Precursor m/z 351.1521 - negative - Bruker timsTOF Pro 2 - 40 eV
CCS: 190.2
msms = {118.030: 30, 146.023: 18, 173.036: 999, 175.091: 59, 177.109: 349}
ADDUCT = [M-H]-
FORMULA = C21H21FN2O2
FRAGMENTS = 177.109 C12H14F-; 173.036 C9H5N2O2-
RDBE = 12
SMILES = O=C1NCc2ccc(NC(=O)C3(c4cccc(F)c4)CCCCC3)cc21
